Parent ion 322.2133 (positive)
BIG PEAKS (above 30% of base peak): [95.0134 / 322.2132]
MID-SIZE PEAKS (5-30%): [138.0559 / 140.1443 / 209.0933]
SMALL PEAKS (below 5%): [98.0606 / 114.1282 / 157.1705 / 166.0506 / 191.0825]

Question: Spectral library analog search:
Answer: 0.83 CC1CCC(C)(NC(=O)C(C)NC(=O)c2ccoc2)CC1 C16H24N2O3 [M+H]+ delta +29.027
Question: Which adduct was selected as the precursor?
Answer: [M+H]+
Question: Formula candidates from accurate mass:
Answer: C10H27N9OS (+0.3 ppm), C17H27N3O3 (+2.4 ppm), C15H32NO4P (-2.7 ppm), C11H28N7O2P (+5.6 ppm), C17H27F4N (-6.0 ppm); 14 CHNOPSFCl formulas within 10 ppm
Question: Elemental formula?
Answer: C17H27N3O3
Question: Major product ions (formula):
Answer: 209.0933 C10H13N2O3+, 140.1443 C9H18N+, 138.0559 C7H8NO2+, 114.1282 C7H16N+, 95.0134 C5H3O2+
Question: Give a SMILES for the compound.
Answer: c1cocc1C(=O)NC(C)C(=O)NCCN1CCCC(C)(C)C1
Question: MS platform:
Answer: Bruker timsTOF Pro 2
Question: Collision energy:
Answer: 20/40/60 eV combined
Question: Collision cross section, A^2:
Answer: 174.6
